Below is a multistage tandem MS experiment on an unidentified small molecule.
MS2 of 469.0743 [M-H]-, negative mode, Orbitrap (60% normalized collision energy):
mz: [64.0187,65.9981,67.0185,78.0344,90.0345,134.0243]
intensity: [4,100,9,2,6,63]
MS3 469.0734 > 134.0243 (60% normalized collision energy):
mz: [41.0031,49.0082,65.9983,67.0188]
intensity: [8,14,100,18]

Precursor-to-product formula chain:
C20H11F6N4O3- -(C13H7F6N3O)-> C7H4NO2-
- Suggest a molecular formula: C20H12F6N4O3
- Which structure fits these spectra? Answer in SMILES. O=C(Nc1cnn(Cc2ccc(C(F)(F)F)cc2C(F)(F)F)c1)c1cc(-c2ccco2)on1
- Compound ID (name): Ceapin-A7
